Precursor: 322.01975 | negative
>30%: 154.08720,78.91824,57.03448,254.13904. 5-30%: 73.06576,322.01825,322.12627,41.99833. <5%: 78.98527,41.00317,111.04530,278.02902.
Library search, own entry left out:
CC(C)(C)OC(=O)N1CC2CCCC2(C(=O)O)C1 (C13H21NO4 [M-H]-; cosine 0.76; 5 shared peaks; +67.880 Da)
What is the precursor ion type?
[M-H]-
Suggest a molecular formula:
C13H14BrN3O2
Translate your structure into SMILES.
C(CCNc1cc(Br)cc(C(=O)O)c1)n1ccnc1
MS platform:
Orbitrap ID-X, MSn scans merged into one pseudo-MS2
Which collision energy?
stepped or merged NCE 20/30/40/60
